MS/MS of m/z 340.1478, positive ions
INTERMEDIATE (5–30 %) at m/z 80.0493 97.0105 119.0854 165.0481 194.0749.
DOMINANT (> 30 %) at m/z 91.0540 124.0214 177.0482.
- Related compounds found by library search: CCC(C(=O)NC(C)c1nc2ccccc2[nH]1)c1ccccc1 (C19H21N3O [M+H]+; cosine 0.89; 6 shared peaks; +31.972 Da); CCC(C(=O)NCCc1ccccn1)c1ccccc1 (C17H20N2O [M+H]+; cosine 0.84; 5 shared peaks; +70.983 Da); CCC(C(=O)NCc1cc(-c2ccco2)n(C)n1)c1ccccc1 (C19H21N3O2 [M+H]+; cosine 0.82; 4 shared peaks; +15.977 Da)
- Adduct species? [M+H]+
- Uncharged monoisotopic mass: 339.1405
- Candidate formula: C19H21N3OS
- Assign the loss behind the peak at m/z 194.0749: C10H10O
- Enter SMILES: CCC(C(=O)NCCc1ncc(-c2cccs2)[nH]1)c1ccccc1
- Instrument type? Orbitrap ID-X
- Collision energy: 60% (normalized)
